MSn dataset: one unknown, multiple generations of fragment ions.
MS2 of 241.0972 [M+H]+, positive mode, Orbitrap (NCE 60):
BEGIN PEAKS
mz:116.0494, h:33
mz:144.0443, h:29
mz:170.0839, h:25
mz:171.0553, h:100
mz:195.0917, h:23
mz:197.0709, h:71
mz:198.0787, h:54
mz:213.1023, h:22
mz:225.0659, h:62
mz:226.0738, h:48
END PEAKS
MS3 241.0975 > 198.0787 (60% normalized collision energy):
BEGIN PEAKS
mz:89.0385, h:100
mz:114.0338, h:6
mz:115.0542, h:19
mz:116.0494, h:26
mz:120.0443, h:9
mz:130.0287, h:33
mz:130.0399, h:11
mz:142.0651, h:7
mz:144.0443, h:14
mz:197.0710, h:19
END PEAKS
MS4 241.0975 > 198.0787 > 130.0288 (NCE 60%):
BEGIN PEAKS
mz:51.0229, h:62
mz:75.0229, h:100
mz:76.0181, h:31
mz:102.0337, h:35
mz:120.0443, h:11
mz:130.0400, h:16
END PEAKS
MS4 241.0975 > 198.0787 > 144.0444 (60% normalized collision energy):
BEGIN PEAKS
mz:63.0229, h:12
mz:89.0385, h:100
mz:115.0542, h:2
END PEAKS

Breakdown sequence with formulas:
C14H13N2O2+ -(C2H3O)-> C12H10N2O+
Proposed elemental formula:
C14H12N2O2
SMILES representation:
CC(C)c1nc2c([nH]1)C(=O)C(=O)c1ccccc1-2
